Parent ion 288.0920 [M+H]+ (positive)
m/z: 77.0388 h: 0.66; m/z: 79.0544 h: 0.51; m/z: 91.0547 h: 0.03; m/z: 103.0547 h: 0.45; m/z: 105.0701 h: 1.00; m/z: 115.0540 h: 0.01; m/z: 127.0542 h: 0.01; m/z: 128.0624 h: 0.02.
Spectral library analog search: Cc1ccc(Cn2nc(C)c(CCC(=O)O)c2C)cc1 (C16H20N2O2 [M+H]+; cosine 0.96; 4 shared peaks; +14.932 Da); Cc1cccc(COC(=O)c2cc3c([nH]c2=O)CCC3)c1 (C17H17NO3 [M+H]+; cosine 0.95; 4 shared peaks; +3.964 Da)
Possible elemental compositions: C13H13N5OS (+2.2 ppm), C10H19F2NO2S2 (+7.7 ppm), C10H17N5OS2 (-9.5 ppm), C10H23ClNO2PS (-9.9 ppm); 36 CHNOPSFCl formulas within 10 ppm
What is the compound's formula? C13H13N5OS
Identify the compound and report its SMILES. c1ccc(CCSc2nnc(Cn3cncn3)o2)cc1
Which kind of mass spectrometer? Bruker timsTOF Pro 2
CE: 60 eV
CCS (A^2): 168.8
